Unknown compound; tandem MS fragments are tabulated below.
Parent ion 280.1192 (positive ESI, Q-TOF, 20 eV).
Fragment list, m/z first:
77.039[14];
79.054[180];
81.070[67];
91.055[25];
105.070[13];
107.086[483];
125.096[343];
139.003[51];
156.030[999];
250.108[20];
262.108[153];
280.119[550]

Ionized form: [M+H]+
Molecular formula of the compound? C14H17NO5
Deduced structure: O=C(O)c1ccc(C(=O)NC2CCCC3OCCC23)o1
